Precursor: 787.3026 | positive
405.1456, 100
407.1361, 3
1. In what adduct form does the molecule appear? [2M+Na]+
2. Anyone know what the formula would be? C18H26N2O5S
3. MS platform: Bruker timsTOF Pro 2
4. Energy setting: 40 eV
5. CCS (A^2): 273.7
